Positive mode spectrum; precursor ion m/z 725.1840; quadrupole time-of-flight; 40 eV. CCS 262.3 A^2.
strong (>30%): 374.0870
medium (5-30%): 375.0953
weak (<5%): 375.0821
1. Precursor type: [2M+Na]+
2. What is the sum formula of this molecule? C12H16F3N5O2S
3. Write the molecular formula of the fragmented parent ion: C24H32F6N10NaO4S2+
